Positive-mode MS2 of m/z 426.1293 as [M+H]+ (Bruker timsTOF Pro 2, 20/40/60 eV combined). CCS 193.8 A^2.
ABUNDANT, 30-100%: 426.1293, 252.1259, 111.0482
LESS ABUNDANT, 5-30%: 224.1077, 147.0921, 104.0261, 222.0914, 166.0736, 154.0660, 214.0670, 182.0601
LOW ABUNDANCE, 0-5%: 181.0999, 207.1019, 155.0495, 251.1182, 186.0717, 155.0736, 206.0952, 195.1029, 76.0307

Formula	C22H20FN3O3S
Smiles	O=C(c1cccc(S(=O)(=O)Nc2ccccc2F)c1)N1CCCC1c1cccnc1
